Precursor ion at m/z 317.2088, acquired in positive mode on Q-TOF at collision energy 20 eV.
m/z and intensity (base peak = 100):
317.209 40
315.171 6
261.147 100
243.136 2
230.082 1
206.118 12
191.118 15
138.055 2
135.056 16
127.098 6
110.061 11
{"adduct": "[M+H]+", "formula": "C16H24N6O", "smiles": "CC(C)(C)n1nc(C(=O)Nc2nnc(C(C)C)[nH]2)cc1C1CC1", "name": "1-tert-butyl-5-cyclopropyl-N-[5-(propan-2-yl)-4H-1,2,4-triazol-3-yl]-1H-pyrazole-3-carboxamide"}
